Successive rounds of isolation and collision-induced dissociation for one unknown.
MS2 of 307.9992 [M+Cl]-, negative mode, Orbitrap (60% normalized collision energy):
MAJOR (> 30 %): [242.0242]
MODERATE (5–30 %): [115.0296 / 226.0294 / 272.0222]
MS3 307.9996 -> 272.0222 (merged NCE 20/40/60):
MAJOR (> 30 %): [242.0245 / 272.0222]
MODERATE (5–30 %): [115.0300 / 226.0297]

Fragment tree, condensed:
C13H8Cl2N3O2- -(ClH)-> C13H7ClN3O2-
1. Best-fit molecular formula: C13H8ClN3O2
2. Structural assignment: O=[N+]([O-])c1ccc2nc(-c3ccc(Cl)cc3)[nH]c2c1
